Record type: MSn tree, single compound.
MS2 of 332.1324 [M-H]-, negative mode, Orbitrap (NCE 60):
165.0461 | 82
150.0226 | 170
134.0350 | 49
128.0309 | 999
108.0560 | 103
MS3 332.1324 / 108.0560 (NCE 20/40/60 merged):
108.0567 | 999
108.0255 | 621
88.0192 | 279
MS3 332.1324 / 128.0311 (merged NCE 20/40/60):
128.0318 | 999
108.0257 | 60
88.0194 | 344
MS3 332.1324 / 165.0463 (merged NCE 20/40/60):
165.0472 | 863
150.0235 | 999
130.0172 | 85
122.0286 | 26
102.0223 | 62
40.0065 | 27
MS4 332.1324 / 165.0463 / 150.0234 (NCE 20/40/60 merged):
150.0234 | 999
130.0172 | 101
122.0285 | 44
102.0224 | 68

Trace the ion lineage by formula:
C16H16F2N5O-, minus C11H10F2N2O gives C5H6N3-
C16H16F2N5O-, minus C10H12N4O gives C6H4F2N-
State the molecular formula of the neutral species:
C16H17F2N5O
What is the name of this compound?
1-(2,6-difluorophenyl)-3-methyl-3-[1-(6-methylpyridazin-3-yl)azetidin-3-yl]urea
Q: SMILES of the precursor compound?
Cc1ccc(N2CC(N(C)C(=O)Nc3c(F)cccc3F)C2)nn1
